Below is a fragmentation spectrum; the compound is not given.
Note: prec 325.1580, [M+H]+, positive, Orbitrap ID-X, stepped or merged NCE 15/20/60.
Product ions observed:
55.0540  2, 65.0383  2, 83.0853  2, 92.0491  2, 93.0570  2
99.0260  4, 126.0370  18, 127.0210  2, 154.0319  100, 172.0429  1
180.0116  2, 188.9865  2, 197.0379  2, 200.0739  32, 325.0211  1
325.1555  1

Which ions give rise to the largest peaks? 200.0739 C9H14NO2S+; 154.0319 C7H8NOS+; 126.0370 C6H8NS+. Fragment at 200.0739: C9H14NO2S+. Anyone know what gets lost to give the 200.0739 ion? C7H11NO. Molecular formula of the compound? C16H24N2O3S. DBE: 6. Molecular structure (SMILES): CCOC(=O)c1c(NC(=O)NC2CCCCC2)sc(C)c1C. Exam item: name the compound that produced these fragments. ethyl 2-{[(cyclohexylamino)carbonyl]amino}-4,5-dimethyl-3-thiophenecarboxylate.
